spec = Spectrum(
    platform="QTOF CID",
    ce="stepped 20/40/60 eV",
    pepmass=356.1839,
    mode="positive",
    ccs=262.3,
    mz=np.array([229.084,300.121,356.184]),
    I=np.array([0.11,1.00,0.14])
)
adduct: [M+Na]+
candidate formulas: C16H28FNO5 (-1.4 ppm), C20H23N5 (-2.0 ppm), C19H27NO4 (+2.0 ppm), C14H28ClN5O2 (+4.6 ppm), C10H26F3N7S (+7.3 ppm); 20 CHNOPSFCl formulas within 10 ppm
formula: C19H27NO4
precursor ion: C19H27NNaO4+
groups: ester, amide, benzene ring
smiles: CN(CC(=O)OC(C)(C)C)C(=O)C1(c2ccccc2)CCOCC1
